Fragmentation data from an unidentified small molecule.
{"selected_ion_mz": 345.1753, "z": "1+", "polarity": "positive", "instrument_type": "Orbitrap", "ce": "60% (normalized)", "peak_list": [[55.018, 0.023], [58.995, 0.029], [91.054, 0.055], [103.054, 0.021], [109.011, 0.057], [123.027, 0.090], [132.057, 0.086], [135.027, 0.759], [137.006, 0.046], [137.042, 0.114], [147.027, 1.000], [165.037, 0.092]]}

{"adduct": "[M+H]+", "formula": "C18H24N4OS", "smiles": "CCSc1ccccc1C(=O)N1CCN(c2nccn2CC)CC1"}
